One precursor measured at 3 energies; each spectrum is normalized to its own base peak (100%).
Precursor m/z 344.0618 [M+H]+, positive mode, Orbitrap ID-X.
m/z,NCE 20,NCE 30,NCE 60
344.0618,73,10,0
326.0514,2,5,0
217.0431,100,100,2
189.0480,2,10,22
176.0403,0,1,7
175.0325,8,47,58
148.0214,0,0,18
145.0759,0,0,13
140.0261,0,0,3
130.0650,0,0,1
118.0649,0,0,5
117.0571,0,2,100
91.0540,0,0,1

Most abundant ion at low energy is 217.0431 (C11H9N2OS+); at high energy it is 117.0571 (C8H7N+).
{"fragments": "217.0431 C11H9N2OS+, 189.0480 C10H9N2S+, 175.0325 C9H7N2S+, 148.0214 C8H6NS+, 145.0759 C9H9N2+, 117.0571 C8H7N+", "formula": "C17H14ClN3OS", "smiles": "O=C(CSc1ncc(-c2ccccc2)[nH]1)Nc1cccc(Cl)c1"}
